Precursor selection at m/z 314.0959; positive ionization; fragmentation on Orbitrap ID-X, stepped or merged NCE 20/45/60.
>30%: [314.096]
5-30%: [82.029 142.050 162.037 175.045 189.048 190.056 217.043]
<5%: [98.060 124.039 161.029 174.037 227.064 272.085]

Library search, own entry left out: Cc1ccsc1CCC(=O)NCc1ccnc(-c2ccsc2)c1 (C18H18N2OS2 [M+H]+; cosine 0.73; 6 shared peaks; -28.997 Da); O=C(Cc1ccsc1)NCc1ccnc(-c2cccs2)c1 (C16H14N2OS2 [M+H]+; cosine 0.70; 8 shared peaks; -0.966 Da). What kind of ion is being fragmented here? [M+H]+. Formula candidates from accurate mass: C10H14F3N3O5 (+0.2 ppm), C16H15N3O2S (+0.4 ppm), C8H17ClFN7OS (-0.5 ppm), C11H10F3N7O (-4.1 ppm), C13H13F6NO (-4.8 ppm); 26 CHNOPSFCl formulas within 5 ppm. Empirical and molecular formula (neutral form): C16H15N3O2S. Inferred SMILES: Cc1noc(C)c1C(=O)NCc1ccnc(-c2cccs2)c1.
